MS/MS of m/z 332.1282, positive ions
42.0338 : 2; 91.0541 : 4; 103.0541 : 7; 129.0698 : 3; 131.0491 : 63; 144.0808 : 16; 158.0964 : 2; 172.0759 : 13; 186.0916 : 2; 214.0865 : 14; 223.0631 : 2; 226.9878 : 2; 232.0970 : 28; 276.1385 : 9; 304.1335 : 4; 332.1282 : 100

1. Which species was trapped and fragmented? [M+H]+
2. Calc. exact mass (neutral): 331.1208
3. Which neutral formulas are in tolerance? C21H17NO3 (+0.2 ppm), C19H19F2NS (+0.9 ppm), C11H15F2N7O3 (+1.4 ppm), C15H18N5O2P (+3.4 ppm); 31 CHNOPSFCl formulas within 5 ppm
4. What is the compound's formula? C21H17NO3
5. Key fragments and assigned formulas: 214.0865 C13H12NO2+, 144.0808 C10H10N+, 131.0491 C9H7O+
6. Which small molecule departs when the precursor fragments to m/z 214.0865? C8H6O
7. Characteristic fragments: 91.0541 = benzyl/tropylium
8. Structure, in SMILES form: O=C1CC(c2ccccc2)Cc2[nH]c(=O)c(-c3ccccc3)c(O)c21
9. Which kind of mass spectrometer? Orbitrap ID-X
10. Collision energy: merged NCE 20/45/60
